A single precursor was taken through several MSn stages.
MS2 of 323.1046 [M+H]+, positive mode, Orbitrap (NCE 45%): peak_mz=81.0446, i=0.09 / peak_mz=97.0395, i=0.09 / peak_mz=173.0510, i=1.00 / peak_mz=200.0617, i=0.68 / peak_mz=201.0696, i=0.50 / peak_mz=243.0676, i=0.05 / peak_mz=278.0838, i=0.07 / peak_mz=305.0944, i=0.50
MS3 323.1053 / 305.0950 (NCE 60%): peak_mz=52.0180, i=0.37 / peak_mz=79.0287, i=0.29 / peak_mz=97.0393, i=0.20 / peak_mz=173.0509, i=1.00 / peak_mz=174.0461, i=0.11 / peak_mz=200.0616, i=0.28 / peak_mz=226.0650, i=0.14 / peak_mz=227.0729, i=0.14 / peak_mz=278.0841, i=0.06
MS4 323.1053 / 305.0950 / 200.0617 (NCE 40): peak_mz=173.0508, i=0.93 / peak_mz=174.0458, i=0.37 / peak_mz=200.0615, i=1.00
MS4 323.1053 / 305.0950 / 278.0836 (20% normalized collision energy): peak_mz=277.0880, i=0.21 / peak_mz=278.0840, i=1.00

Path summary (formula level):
C16H12FN6O+, minus H2O gives C16H10FN6+, minus C5H3N3 gives C11H7FN3+
C16H12FN6O+, minus H2O gives C16H10FN6+, minus CHN gives C15H9FN5+
{"formula": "C16H11FN6O", "class": "Benzodiazines", "smiles": "O=C(NNc1nc2cc(F)ccc2n2cccc12)c1cnccn1"}
